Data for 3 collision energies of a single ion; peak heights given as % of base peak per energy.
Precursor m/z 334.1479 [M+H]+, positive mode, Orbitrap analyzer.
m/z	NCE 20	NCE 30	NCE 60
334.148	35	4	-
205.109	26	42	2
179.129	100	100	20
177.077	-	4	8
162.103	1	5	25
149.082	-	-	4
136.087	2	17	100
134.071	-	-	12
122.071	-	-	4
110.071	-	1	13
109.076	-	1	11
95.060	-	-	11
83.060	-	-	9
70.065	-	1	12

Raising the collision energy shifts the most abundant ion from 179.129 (C9H15N4+) to 136.087 (C7H10N3+).
{"fragments": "205.109 C10H13N4O+; 179.129 C9H15N4+; 162.103 C9H12N3+; 136.087 C7H10N3+; 134.071 C7H8N3+; 110.071 C5H8N3+; 95.060 C5H7N2+; 70.065 C4H8N+", "formula": "C16H17F2N5O", "smiles": "c1cc(C)nnc1N1CCN(C(=O)Nc2cc(F)cc(F)c2)CC1", "name": "N-(3,5-difluorophenyl)-4-(6-methylpyridazin-3-yl)piperazine-1-carboxamide"}
